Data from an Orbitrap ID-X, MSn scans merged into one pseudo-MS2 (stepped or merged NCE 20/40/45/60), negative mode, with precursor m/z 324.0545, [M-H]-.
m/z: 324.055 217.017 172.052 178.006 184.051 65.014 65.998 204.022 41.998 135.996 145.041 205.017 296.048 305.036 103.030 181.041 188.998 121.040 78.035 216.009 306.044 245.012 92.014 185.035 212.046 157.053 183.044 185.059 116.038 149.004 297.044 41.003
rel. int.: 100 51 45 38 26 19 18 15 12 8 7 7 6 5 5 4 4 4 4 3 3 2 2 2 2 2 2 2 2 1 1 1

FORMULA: C17H12ClN3O2
SMILES: O=C(NN=Cc1ccc(-c2ccc(Cl)cc2)o1)c1cccnc1
